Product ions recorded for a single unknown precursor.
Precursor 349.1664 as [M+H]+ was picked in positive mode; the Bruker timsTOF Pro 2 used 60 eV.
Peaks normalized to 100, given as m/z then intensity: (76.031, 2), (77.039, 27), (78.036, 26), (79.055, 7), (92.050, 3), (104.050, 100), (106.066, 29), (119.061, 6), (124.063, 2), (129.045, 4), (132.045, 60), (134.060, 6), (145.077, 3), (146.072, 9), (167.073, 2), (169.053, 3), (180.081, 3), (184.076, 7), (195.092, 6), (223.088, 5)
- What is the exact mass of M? 348.1586
- Annotated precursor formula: C20H21N4O2+
- Which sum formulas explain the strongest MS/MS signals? 146.072 C8H8N3+; 132.045 C8H6NO+; 106.066 C7H8N+; 104.050 C7H6N+; 77.039 C6H5+
- The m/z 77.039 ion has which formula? C6H5+
- Neutral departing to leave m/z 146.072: C12H13NO2
- Which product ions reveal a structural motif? 77.039 = phenyl
- Which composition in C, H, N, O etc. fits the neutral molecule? C20H20N4O2
- In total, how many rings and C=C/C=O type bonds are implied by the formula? 13
- Can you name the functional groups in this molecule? amide, aniline nitrogen, benzene ring
- Any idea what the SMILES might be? CN(C(=O)c1cccc(NCc2noc(C3CC3)n2)c1)c1ccccc1
- What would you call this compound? 3-{[(5-cyclopropyl-1,2,4-oxadiazol-3-yl)methyl]amino}-N-methyl-N-phenylbenzamide
